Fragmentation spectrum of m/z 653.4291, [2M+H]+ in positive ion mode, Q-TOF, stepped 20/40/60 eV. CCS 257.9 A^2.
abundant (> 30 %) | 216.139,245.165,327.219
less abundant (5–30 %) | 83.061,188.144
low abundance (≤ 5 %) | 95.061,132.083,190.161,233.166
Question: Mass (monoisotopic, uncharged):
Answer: 326.2107
Question: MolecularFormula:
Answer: C19H26N4O
Question: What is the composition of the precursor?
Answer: C38H53N8O2+
Question: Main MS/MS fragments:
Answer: 327.219 C19H27N4O+; 245.165 C15H21N2O+; 216.139 C14H18NO+
Question: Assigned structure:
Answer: Cc1n[nH]cc1CNC(=O)N1CCC(C)(C)C(c2ccccc2)C1
